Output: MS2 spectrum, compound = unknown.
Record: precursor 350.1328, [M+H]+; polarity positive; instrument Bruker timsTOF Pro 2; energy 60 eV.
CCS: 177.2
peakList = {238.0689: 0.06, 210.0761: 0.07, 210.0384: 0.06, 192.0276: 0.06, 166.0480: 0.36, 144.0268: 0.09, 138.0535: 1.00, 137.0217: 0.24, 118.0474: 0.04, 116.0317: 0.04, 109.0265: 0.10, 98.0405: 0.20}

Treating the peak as [M+H]+ leaves a neutral of 350.1328 - 1.0073 = 349.1255 Da.
Candidates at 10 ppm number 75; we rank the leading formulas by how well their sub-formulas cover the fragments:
C14H18F3N3O4 +1.7 ppm, 100%
C10H17F2N9OS +3.0 ppm, 100%
C17H17F2N3O3 +4.9 ppm, 97%
Result: C14H18F3N3O4 (+1.7 ppm, RDBE 6). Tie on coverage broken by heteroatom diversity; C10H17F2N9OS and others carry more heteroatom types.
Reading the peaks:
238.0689 C9H11F3NO3+, loss of C5H8N2O
166.0480 C6H7F3NO+, loss of C8H12N2O3
138.0535 C5H7F3N+, loss of C9H12N2O4
137.0217 C5H4F3O+, loss of C9H15N3O3
109.0265 C4H4F3+, loss of C10H15N3O4
The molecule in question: (3S,4S)-1-{3-[3-(propan-2-yl)-1,2,4-oxadiazol-5-yl]propanoyl}-4-(trifluoromethyl)pyrrolidine-3-carboxylic acid (C14H18F3N3O4), SMILES CC(C)c1noc(CCC(=O)N2CC(C(=O)O)C(C(F)(F)F)C2)n1.
